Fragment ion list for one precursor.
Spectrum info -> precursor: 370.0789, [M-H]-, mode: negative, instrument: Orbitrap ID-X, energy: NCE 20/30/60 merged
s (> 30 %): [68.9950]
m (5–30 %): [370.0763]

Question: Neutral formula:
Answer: C17H11F6N3
Question: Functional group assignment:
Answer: benzene ring, trifluoromethyl
Question: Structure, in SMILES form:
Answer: FC(F)(F)C1(C(F)(F)F)N=C(c2ccccc2)NC(c2ccccc2)=N1
